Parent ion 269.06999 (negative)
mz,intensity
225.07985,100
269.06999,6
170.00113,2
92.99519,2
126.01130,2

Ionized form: [M-H]-. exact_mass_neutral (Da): 270.0771. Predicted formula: C12H15ClN2O3. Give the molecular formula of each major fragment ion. 225.07985 C11H14ClN2O-. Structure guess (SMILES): CC(C)(C)NC(=O)Nc1ccc(Cl)c(C(=O)O)c1. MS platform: Orbitrap ID-X. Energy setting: merged NCE 15/20/60.
